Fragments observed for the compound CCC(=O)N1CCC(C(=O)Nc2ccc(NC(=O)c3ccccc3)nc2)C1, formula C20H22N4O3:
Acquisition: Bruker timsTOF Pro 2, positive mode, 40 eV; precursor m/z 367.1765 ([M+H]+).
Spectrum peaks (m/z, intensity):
349.1667 281 C20H21N4O2+
214.0979 727 C12H12N3O+
196.0873 579 C12H10N3+
190.0981 804 C10H12N3O+
161.0714 325 C9H9N2O+
105.0338 999 C7H5O+
98.0603 610 C5H8NO+
77.0386 237 C6H5+
CCS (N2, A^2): 194.2
